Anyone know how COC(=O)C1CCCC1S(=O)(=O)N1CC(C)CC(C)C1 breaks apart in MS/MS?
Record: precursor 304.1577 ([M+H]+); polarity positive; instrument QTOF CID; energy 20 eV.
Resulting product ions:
67.0546 (21, C5H7+), 95.0495 (100, C6H7O+), 112.1124 (19, C7H14N+), 113.1202 (18, C7H15N+), 114.1282 (65, C7H16N+), 127.0759 (62, C7H11O2+), 140.1073 (5), 160.0797 (91, C7H14NOS+), 178.0904 (27, C7H16NO2S+), 208.1699 (32), 272.1316 (6, C13H22NO3S+), 304.1581 (41, C14H26NO4S+)
